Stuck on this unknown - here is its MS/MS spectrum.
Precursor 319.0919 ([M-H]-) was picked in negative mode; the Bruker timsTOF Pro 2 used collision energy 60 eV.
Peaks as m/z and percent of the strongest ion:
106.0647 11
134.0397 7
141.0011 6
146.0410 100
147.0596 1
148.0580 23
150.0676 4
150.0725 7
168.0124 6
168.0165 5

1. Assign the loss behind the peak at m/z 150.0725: C7H7NO2S
2. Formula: C16H17FN2O2S
3. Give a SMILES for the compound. NS(=O)(=O)c1ccccc1CN1CCCc2cccc(F)c21
